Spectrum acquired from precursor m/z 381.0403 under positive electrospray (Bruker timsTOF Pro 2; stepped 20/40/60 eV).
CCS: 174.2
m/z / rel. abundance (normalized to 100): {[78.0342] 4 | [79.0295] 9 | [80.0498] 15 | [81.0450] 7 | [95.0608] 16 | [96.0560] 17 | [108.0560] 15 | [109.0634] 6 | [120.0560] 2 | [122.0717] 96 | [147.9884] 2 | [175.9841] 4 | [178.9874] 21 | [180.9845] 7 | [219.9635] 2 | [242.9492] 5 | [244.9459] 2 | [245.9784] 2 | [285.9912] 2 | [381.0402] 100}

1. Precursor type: [M+H]+
2. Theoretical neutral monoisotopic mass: 380.0322
3. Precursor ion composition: C13H13ClF3N4O2S+
4. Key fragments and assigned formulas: 178.9874 C7H3ClF3+, 122.0717 C6H8N3+, 108.0560 C5H6N3+, 96.0560 C4H6N3+, 79.0295 C4H3N2+
5. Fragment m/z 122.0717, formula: C6H8N3+
6. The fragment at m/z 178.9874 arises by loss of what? C6H10N4O2S
7. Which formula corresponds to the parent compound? C13H12ClF3N4O2S
8. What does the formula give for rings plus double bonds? 8
9. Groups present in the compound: sulfonamide; benzene ring; pyrimidine; trifluoromethyl; aryl chloride
10. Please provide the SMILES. O=S(=O)(NCCNc1ncccn1)c1ccc(Cl)cc1C(F)(F)F
